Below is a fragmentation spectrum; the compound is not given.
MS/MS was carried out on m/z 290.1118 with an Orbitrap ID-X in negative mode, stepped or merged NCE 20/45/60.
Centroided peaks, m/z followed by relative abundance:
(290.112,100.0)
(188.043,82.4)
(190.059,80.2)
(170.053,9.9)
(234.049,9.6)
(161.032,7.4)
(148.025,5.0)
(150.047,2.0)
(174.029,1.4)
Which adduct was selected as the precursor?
[M-H]-
Formula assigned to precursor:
C12H15F3N3O2-
For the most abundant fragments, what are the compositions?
190.059 C7H7F3N3-, 188.043 C7H5F3N3-, 170.053 C7H6F2N3-, 161.032 C6H4F3N2-, 148.025 C5H3F3N2-
What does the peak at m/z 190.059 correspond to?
C7H7F3N3-
In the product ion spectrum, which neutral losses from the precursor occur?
C5H8O2 (C5H8O2 (Boc group as isobutene + CO2)) to 190.059
Candidate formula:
C12H16F3N3O2
Contained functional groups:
carbamate; pyrazole; trifluoromethyl
Write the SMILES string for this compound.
CC(C)(C)OC(=O)N1CCc2c(C(F)(F)F)n[nH]c2C1
